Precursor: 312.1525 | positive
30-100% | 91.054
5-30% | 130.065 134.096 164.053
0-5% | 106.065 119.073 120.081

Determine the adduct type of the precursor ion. [M+H]+. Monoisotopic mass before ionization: 311.1456. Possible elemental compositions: C10H17N9O3 (-0.7 ppm), C18H21N3S (-1.3 ppm), C9H21N5O7 (+3.6 ppm), C14H24ClF2NO2 (-3.7 ppm); 14 CHNOPSFCl formulas within 5 ppm. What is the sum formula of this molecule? C18H21N3S. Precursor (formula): C18H22N3S+. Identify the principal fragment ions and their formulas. 164.053 C9H10NS+, 134.096 C9H12N+, 130.065 C9H8N+, 119.073 C8H9N+, 91.054 C7H7+. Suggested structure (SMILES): CCc1ccccc1N1CN(Cc2ccccc2)CNC1=S. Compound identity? 5-benzyl-1-(2-ethylphenyl)-1,3,5-triazinane-2-thione. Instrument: Orbitrap ID-X. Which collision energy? NCE 60%.
